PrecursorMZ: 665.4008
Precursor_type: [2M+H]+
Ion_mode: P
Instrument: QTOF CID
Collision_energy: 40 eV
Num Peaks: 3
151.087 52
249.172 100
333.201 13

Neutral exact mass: 332.1961. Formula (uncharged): C16H24N6O2. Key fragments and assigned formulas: 249.172 C13H21N4O+, 151.087 C8H11N2O+. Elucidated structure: Cc1noc(C2CN(C(=O)c3c(C)n[nH]c3C(C)C)CCN2C)n1.
